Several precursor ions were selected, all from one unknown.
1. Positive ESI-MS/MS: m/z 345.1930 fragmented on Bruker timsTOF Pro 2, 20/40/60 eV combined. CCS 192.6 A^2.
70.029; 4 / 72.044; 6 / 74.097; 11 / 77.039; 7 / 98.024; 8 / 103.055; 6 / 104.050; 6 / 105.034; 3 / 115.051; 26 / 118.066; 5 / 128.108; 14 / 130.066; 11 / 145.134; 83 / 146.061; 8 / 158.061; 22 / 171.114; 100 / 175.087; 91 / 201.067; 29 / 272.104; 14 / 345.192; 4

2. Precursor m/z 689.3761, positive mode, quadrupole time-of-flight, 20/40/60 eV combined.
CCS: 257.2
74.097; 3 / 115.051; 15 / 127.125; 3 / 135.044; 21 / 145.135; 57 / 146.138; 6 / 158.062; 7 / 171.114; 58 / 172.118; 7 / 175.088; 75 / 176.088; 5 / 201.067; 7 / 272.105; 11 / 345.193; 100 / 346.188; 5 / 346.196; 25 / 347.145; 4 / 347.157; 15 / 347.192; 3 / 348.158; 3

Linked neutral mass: 344.1857 from 345.1930 as [M+H]+, 344.1844 from 689.3761 as [2M+H]+
1. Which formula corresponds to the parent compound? C18H24N4O3
2. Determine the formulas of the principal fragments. from the [M+H]+ precursor, 201.067 C11H9N2O2+, 175.087 C10H11N2O+, 171.114 C8H15N2O2+, 145.134 C7H17N2O+, 115.051 C4H7N2O2+
3. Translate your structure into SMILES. CCC(C)NC(=O)CCNC(=O)NCc1cc(-c2ccccc2)no1
